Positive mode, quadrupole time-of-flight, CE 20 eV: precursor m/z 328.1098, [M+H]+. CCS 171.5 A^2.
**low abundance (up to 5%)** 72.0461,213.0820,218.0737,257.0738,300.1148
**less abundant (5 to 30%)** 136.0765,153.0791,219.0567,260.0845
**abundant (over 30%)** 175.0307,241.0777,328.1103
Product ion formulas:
260.0845 C13H11FN3O2+, 219.0567 C11H8FN2O2+, 175.0307 C9H4FN2O+
Identify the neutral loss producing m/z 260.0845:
C4H4O
Predicted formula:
C17H14FN3O3
Structure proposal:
O=C(c1cc2nccnc2cc1F)N1CCOC(c2ccco2)C1
